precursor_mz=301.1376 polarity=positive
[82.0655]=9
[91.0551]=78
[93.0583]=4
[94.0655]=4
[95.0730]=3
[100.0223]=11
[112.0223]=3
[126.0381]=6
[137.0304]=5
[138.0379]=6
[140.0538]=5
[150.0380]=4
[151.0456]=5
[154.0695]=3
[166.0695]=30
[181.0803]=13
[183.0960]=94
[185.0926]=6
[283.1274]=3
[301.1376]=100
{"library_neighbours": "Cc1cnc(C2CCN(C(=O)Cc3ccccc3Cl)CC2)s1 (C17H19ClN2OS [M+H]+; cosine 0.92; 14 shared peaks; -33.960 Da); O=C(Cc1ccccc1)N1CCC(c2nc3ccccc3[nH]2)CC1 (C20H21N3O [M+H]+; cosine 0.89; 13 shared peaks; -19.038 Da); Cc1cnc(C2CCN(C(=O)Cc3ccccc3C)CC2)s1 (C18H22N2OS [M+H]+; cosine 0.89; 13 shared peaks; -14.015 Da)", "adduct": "[M+H]+", "formula": "C17H20N2OS", "diagnostic_ions": "91.0551 = benzyl/tropylium", "smiles": "Cc1csc(C2CCN(C(=O)Cc3ccccc3)CC2)n1", "instrument": "Bruker timsTOF Pro 2", "collision_energy": "stepped 20/40/60 eV", "ccs": "163.0"}
